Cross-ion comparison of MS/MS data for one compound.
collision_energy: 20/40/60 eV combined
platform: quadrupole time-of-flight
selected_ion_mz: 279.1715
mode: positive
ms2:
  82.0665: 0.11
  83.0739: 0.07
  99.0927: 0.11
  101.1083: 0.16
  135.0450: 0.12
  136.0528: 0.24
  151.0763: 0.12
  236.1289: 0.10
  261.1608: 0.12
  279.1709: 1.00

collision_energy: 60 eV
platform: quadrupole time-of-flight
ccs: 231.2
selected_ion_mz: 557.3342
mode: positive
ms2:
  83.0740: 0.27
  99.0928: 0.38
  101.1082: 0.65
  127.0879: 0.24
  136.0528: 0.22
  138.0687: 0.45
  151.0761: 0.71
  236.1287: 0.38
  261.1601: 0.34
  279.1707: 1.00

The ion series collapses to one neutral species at 278.1642 from 279.1715 as [M+H]+, 278.1635 from 557.3342 as [2M+H]+.
Formula: C15H22N2O3
Fragments: from the [2M+H]+ precursor, 279.1707 C15H23N2O3+, 236.1287 C13H18NO3+, 151.0761 C9H11O2+, 101.1082 C5H13N2+, 99.0928 C5H11N2+
Smiles: COc1cc(C)ccc1OCC(=O)N1CCCNCC1
